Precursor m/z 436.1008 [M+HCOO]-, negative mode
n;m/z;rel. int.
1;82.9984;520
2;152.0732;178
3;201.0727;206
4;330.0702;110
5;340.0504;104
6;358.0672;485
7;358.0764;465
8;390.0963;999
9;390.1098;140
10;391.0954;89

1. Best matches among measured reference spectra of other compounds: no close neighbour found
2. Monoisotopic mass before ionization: 391.1009
3. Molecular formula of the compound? C20H22ClNO3S
4. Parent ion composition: C21H23ClNO5S-
5. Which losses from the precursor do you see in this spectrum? CH2O2 (formic acid from the adduct) to 390.0963
6. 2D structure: c1cc(C(NC(=O)C2CCCC(C(=O)OC)C2)c2cccs2)ccc1Cl
7. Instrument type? Bruker timsTOF Pro 2
8. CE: 20/40/60 eV combined
9. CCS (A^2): 207.5
